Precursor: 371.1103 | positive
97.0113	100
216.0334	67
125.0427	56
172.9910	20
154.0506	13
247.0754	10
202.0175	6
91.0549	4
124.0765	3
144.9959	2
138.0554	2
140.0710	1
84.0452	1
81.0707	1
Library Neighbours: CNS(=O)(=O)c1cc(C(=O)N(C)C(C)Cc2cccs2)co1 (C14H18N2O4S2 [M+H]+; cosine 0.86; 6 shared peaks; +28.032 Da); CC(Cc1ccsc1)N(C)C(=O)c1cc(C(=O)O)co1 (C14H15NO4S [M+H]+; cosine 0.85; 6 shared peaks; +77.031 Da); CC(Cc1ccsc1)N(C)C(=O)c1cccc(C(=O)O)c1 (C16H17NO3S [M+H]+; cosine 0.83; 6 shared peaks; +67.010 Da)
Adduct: [M+H]+
Formula: C16H22N2O4S2
Fragments: 247.0754 C9H15N2O4S+; 216.0334 C8H10NO4S+; 202.0175 C7H8NO4S+; 172.9910 C6H5O4S+; 125.0427 C7H9S+; 97.0113 C5H5S+
Smiles: Cc1oc(C(=O)N(C)C(C)Cc2ccsc2)cc1S(=O)(=O)N(C)C
Name: 4-(dimethylsulfamoyl)-N,5-dimethyl-N-[1-(thiophen-3-yl)propan-2-yl]furan-2-carboxamide
Instrument: Bruker timsTOF Pro 2
Collision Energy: 40 eV
Ccs: 181.4
